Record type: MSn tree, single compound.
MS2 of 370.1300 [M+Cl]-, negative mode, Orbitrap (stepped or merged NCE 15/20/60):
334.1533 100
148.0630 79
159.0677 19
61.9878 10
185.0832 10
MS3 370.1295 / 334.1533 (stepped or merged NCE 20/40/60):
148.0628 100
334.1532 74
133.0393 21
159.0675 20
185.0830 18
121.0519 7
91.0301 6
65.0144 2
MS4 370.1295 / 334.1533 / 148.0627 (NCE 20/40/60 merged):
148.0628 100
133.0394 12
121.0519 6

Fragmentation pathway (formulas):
C16H17ClN9-, minus ClH gives C16H16N9-, minus C10H10N4 gives C6H6N5-
Determine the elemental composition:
C16H17N9
Predicted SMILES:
Cn1cnc2c(N3CCN(c4ncnc5cc[nH]c45)CC3)ncnc21
